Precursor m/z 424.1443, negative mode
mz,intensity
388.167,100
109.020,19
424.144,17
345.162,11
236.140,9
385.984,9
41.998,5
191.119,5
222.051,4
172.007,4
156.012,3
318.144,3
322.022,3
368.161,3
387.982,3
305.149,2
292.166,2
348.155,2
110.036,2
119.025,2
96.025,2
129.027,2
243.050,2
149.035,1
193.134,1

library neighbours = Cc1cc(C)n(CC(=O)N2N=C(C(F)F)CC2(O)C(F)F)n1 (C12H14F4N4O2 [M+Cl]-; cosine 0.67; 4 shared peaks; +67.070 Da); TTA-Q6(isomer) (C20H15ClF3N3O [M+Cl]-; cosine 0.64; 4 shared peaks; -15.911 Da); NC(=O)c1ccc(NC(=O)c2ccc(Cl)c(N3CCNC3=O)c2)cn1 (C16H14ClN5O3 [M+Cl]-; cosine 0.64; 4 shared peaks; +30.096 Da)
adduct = [M+Cl]-
formula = C17H25F2N3O5
fragments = 388.167 C17H24F2N3O5-; 345.162 C16H23F2N2O4-; 236.140 C12H18N3O2-
smiles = CCCC(CCC)C(=O)Nc1ccn(C2OC(CO)C(O)C2(F)F)c(=O)n1
instrument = Orbitrap ID-X
collision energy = NCE 15/20/60 merged
